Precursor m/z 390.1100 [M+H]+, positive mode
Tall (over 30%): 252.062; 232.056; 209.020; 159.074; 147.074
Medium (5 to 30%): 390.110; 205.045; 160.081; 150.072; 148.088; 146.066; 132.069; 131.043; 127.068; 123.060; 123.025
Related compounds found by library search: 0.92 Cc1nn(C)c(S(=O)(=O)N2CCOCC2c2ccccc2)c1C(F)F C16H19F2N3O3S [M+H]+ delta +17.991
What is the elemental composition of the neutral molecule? C16H18F3N3O3S
Substructures: sulfonamide, benzene ring, morpholine, pyrazole, aryl fluoride
Elucidated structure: Cc1nn(C)c(S(=O)(=O)N2CCOCC2c2cccc(F)c2)c1C(F)F
Instrument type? Bruker timsTOF Pro 2
CE: 40 eV
Collision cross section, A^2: 173.0
